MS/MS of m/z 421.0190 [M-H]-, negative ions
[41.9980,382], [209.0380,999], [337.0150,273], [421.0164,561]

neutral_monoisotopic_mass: 422.0259
Which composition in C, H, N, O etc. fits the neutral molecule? C19H16Cl2N2O3S
Give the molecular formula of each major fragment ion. 337.0150 C15H11Cl2N2O3-, 41.9980 CNO-
Structure, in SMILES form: O=C(NCCCNC(=O)c1cccs1)c1ccc(-c2ccc(Cl)c(Cl)c2)o1
Compound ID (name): 5-(3,4-dichlorophenyl)-N-{3-[(thiophen-2-ylcarbonyl)amino]propyl}furan-2-carboxamide
Which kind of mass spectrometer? Orbitrap ID-X
CE: NCE 20
